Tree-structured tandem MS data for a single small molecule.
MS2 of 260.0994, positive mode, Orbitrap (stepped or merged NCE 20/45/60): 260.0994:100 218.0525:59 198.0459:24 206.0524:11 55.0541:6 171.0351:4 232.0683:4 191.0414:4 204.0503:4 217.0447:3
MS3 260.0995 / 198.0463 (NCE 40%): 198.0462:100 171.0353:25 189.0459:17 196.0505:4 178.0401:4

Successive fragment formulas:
C14H12F2N3+, minus C3H7F gives C11H5FN3+
Adduct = [M+H]+
Formula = C14H11F2N3
Name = 6,8-difluoro-4-(pyrrolidin-1-yl)quinoline-3-carbonitrile
Smiles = N#Cc1cnc2c(F)cc(F)cc2c1N1CCCC1
